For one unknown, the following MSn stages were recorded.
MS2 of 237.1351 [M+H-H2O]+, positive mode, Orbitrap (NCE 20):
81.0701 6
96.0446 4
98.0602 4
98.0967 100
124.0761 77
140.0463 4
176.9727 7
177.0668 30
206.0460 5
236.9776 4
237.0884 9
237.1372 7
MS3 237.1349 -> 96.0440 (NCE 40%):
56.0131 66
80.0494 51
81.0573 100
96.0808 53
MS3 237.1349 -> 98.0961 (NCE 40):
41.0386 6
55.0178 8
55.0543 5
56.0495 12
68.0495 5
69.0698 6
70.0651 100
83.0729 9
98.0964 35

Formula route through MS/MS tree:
C11H17N4O2+ -(C6H11N3O)-> C5H6NO+
C11H17N4O2+ -(C5H5N3O2)-> C6H12N+
Molecular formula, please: C11H18N4O3. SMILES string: Cc1nc(CNC(=O)N2CCCC(C)(O)C2)no1.
